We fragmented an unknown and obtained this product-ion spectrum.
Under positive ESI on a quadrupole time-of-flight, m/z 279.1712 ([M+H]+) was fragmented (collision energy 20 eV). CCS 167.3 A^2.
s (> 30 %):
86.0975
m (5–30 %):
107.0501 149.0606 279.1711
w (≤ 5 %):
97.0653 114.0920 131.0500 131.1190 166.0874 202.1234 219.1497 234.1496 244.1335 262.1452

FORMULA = C15H22N2O3
GROUPS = carboxylic acid, amide, primary amine, benzene ring
SMILES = O=C(NC(CC(=O)O)c1ccccc1)C(N)(CC)CC
